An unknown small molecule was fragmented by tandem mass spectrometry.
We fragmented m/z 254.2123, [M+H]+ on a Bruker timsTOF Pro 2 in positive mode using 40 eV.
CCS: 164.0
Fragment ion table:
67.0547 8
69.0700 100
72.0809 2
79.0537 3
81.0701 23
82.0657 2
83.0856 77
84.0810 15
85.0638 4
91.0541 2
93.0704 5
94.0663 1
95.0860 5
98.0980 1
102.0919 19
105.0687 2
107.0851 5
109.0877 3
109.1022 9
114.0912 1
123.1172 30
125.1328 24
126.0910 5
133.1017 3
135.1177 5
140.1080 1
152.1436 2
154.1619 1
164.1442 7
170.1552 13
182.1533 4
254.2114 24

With [M+H]+ as the ion type, we get M = 254.2123 - 1.0073 = 253.2050.
Mass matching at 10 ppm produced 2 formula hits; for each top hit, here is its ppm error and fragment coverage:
C15H27NO2 +3.3 ppm, 98%
C8H24FN7O +9.4 ppm, 12%
Evidence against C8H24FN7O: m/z 123.1172 is matched only by C9H15+ from C15H27NO2.
In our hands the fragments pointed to C15H27NO2: +3.3 ppm, RDBE 3.
Top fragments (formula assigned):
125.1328 C9H17+, loss of C6H11NO2
123.1172 C9H15+, loss of C6H13NO2
83.0856 C6H11+, loss of C9H17NO2
81.0701 C6H9+, loss of C9H19NO2
69.0700 C5H9+, loss of C10H19NO2
Bond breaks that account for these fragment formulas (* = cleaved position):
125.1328 *C1CC(C)CC(C)(C)C1
123.1172 *C1CC(C)CC(C)(C)C1
83.0856 *C(C)CC(*)(C)C
81.0701 *C(C)CC(*)(C)C
Identity: 1-[1-(3,3,5-trimethylcyclohexanecarbonyl)azetidin-3-yl]ethan-1-ol, C15H27NO2, structure CC1CC(C(=O)N2CC(C(C)O)C2)CC(C)(C)C1.
